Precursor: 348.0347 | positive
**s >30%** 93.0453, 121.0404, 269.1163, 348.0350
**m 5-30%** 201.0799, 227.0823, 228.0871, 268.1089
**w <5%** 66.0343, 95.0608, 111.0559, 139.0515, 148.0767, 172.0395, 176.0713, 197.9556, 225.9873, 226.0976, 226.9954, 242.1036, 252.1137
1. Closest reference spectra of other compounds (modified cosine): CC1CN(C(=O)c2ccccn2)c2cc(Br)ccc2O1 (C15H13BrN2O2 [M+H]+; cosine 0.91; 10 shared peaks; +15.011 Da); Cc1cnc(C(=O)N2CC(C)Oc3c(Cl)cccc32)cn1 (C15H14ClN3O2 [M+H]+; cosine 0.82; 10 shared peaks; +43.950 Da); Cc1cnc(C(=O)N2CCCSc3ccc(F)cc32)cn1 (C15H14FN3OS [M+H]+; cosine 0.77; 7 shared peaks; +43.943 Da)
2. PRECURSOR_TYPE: [M+H]+
3. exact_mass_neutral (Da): 347.0269
4. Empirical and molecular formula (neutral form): C15H14BrN3O2
5. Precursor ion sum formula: C15H15BrN3O2+
6. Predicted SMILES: Cc1cnc(C(=O)N2CC(C)Oc3ccc(Br)cc32)cn1
7. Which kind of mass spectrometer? Bruker timsTOF Pro 2
8. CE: stepped 20/40/60 eV
9. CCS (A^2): 169.5
